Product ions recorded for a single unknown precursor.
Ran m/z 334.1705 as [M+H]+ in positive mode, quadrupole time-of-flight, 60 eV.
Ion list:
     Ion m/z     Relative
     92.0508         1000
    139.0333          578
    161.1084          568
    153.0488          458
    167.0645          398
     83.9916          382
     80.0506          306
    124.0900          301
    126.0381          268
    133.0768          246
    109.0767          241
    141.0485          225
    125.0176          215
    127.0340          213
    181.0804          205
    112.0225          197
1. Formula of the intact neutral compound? C16H23N5OS
2. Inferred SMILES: S(CC(=O)Nc1c(C)n[nH]c1C)c1ncc(C(C)C)n1C1CC1
3. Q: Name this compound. 2-{[1-cyclopropyl-5-(propan-2-yl)-1H-imidazol-2-yl]sulfanyl}-N-(3,5-dimethyl-1H-pyrazol-4-yl)acetamide
